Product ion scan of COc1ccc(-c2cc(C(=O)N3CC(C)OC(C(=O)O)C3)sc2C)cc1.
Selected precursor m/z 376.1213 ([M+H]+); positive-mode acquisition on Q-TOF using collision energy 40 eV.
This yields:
strong (>30%): 231.048
medium (5-30%): 159.081 203.053
weak (<5%): 146.073 188.029
Ion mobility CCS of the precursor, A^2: 193.4
